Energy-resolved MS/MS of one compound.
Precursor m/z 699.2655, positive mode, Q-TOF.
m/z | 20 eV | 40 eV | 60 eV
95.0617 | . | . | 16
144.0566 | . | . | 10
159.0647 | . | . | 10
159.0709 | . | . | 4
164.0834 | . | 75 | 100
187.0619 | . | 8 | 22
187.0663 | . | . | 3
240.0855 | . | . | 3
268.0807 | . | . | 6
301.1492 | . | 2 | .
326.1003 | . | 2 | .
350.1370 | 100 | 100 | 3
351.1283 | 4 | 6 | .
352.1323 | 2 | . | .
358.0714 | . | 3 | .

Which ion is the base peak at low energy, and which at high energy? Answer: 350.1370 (C17H16N7O2+) and 164.0834 (C8H10N3O+), respectively.
- Note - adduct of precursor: [2M+H]+
- Interpreted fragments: 350.1370 C17H16N7O2+; 187.0619 C9H7N4O+; 164.0834 C8H10N3O+; 144.0566 C8H6N3+; 95.0617 C5H7N2+
- Elemental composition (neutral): C17H15N7O2
- Structure, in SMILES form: Cc1cnn(Cc2cc(C(=O)Nc3cccc(-c4nnc[nH]4)c3)no2)c1
